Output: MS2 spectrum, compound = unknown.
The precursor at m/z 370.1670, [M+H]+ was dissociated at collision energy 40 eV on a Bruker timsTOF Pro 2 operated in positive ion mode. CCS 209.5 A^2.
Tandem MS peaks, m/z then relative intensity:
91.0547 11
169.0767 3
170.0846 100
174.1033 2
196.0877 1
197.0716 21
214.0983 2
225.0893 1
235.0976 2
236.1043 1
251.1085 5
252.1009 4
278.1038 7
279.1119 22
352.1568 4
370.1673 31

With [M+H]+ as the ion type, we get M = 370.1670 - 1.0073 = 369.1597.
Candidates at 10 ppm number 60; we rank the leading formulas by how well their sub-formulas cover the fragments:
C22H19N5O +2.1 ppm, 95%
C19H20FN5O2 -1.0 ppm, 93%
C12H25F2N7S2 +4.4 ppm, 90%
Looks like C22H19N5O is the answer: fragments fit, +2.1 ppm, RDBE 16.
Peak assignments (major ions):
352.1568 C22H18N5+, loss of water (H2O)
279.1119 C15H13N5O+, loss of C7H7
278.1038 C15H12N5O+, loss of toluene (C7H8)
197.0716 C12H9N2O+, loss of C10H11N3
170.0846 C11H10N2+, loss of C11H10N3O
91.0547 C7H7+, loss of C15H13N5O; benzyl/tropylium
For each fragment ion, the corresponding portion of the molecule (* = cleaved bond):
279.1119 *n1ccc(NC(=O)c2ccc(Nc3ccncc3)cc2)n1
278.1038 *n1ccc(NC(=O)c2ccc(Nc3ccncc3)cc2)n1
197.0716 *C(=O)c1ccc(Nc2ccncc2)cc1
170.0846 *c1ccc(Nc2ccncc2)cc1
Final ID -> n1ccc(Nc2ccc(C(=O)Nc3ccn(Cc4ccccc4)n3)cc2)cc1 | C22H19N5O
